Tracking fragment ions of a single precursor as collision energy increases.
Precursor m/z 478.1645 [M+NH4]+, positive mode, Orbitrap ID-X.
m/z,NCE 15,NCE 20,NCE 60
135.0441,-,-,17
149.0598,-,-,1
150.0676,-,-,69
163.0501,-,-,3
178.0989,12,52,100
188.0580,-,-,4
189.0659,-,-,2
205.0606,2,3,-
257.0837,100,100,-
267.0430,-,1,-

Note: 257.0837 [C12H17O4S+] is the top peak at low CE, replaced by 178.0989 [C11H14O2+] once the energy is high.
Formula: C22H24N2O7S. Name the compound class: Isoindolines. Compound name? Apremilast. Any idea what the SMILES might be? N1(C(CS(C)(=O)=O)c2ccc(OC)c(OCC)c2)C(=O)c2cccc(NC(C)=O)c2C1=O.
